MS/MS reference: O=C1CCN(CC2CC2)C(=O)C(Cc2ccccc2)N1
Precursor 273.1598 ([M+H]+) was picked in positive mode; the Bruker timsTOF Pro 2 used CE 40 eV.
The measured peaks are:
84.081 27
91.055 64
99.056 29
103.055 52
115.055 16
117.070 84
120.081 100
127.055 53
131.050 28
145.066 25
154.111 32
162.092 36
